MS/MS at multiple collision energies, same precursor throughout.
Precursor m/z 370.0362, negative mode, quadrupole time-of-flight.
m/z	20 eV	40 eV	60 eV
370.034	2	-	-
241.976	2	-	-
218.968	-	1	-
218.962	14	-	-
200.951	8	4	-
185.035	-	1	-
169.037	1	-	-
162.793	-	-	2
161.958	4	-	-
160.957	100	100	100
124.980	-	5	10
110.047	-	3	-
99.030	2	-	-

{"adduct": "[M-H]-", "fragments": "160.957 C6H3Cl2O-", "formula": "C15H15Cl2N3O4", "smiles": "Cc1noc(C2COCCN2C(=O)COc2cc(Cl)ccc2Cl)n1"}
